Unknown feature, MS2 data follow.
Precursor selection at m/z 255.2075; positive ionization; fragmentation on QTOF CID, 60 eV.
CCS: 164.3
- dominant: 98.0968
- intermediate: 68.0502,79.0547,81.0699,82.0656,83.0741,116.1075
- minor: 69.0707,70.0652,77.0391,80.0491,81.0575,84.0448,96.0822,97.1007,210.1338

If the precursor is [M+H]+, then M = 255.2075 - 1.0073 = 254.2002 Da.
Note: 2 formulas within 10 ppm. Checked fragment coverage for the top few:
C14H26N2O2 +3.1 ppm, 98%
C7H23FN8O +9.2 ppm, 5%
C14H26N2O2 was retained as the molecular formula: +3.1 ppm, RDBE 3, best fragment agreement.
Interpreting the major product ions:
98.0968 C6H12N+, loss of C8H15NO2
82.0656 C5H8N+, loss of C9H19NO2
81.0699 C6H9+, loss of C8H18N2O2
79.0547 C6H7+, loss of C8H20N2O2
68.0502 C4H6N+, loss of C10H21NO2
Bond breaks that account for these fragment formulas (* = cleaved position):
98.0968 *NCC1(*)CCCC1
81.0699 *C1(C)CCCC1
79.0547 *CC1(*)CCCC1
The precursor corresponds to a C14H26N2O2 species with structure CC1CN(C(=O)NCC2(C)CCCC2)CC(C)O1.
